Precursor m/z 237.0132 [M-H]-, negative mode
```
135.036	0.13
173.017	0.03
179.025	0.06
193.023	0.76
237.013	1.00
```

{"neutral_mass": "238.0212", "formula": "C10H7FN2O2S", "fragments": "193.023 C9H6FN2S-", "groups": "carboxylic acid; aniline nitrogen; benzene ring; thiazole; aryl fluoride", "smiles": "O=C(O)c1ccc(Nc2nccs2)cc1F", "instrument": "Orbitrap ID-X", "collision_energy": "20% (normalized)"}
